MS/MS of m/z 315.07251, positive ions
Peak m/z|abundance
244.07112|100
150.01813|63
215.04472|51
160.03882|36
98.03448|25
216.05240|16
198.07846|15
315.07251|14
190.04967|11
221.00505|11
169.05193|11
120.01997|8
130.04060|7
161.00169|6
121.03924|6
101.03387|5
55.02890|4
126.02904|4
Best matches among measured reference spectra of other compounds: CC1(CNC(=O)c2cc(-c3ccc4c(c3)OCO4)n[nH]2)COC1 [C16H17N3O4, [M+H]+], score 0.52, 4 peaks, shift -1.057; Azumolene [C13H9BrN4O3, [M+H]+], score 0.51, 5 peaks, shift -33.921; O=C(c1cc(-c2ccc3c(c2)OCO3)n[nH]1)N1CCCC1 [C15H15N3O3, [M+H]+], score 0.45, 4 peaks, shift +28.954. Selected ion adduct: [M+H]+. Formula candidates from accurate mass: C14H10N4O5 (+0.4 ppm), C7H15F5N4S2 (-1.9 ppm), C17H15ClN2S (+2.5 ppm), C8H16Cl2N6O3 (-2.7 ppm), C16H20Cl2S (-3.3 ppm); 37 CHNOPSFCl formulas within 5 ppm. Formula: C14H10N4O5. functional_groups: imide, nitro, urea, benzene ring, furan. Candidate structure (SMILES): O=C1CN(N=Cc2ccc(-c3ccc([N+](=O)[O-])cc3)o2)C(=O)N1. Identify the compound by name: dantrolene. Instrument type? Orbitrap ID-X. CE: NCE 30.
